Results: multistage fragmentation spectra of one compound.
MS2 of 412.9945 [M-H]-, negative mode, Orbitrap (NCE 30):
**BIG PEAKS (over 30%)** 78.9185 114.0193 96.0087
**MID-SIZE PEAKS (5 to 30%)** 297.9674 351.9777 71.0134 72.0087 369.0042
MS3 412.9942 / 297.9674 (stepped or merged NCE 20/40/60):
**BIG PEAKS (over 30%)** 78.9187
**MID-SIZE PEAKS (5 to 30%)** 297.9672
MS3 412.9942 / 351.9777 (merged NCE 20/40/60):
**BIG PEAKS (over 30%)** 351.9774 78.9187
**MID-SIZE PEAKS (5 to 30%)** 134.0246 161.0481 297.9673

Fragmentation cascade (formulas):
C16H12BrF2N2O4-, minus CH3NO2 gives C15H9BrF2NO2-
Q: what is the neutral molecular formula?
C16H13BrF2N2O4
Can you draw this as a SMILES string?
NC(CC(=O)Nc1ccc(Oc2cc(F)c(F)cc2Br)cc1)C(=O)O
